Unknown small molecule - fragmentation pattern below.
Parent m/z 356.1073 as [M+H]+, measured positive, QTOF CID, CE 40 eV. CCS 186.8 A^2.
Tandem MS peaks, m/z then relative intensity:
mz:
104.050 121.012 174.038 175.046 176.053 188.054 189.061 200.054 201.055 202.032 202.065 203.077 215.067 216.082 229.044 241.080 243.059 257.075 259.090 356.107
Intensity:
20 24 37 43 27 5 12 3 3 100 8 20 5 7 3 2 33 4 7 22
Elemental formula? C18H17N3O3S
What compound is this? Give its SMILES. c1(C(=O)N(C2CC2)C2CC(=O)NC2=O)sc(-c2ccccc2)nc1C
